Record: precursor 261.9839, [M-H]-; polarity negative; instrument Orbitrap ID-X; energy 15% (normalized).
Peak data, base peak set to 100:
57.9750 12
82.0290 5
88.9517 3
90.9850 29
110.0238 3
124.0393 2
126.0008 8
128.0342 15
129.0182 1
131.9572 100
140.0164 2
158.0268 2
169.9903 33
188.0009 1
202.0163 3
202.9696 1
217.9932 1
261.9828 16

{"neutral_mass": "262.9922", "precursor_ion": "C8H8NO5S2-", "fragments": "169.9903 C6H4NO3S-; 131.9572 C3H2NOS2-; 128.0342 C5H6NO3-", "formula": "C8H9NO5S2", "rdbe": "5", "groups": "carboxylic acid; lactam; thioether", "smiles": "C(=O)(O)C(CCC(=O)O)N1C(=O)CSC1=S"}
